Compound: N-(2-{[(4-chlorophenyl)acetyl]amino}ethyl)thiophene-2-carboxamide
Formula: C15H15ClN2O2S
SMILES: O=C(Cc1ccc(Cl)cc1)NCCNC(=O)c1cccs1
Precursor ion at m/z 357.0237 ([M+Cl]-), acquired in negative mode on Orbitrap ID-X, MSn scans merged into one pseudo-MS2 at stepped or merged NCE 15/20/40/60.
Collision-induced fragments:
357.023:1000, 321.046:235, 237.043:44,
195.023:34, 169.044:271, 150.995:62,
125.016:53, 85.041:66, 82.996:177,
41.998:129
